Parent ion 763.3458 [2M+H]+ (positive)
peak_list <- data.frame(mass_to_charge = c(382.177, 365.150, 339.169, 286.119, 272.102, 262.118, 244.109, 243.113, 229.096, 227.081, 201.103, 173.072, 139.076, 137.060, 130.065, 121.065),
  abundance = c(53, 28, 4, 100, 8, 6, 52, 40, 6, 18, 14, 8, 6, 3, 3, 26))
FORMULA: C21H23N3O4
FRAGMENTS: 382.177 C21H24N3O4+; 365.150 C21H21N2O4+; 286.119 C15H16N3O3+; 244.109 C13H14N3O2+; 243.113 C14H15N2O2+
RDBE: 12
SMILES: CCc1ccc(C2COCCN2C(=O)Cn2cc(C(N)=O)c3ccccc32)o1
NAME: 1-{2-[3-(5-ethylfuran-2-yl)morpholin-4-yl]-2-oxoethyl}-1H-indole-3-carboxamide
INSTRUMENT: Bruker timsTOF Pro 2
COLLISION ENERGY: 40 eV
CCS: 269.8
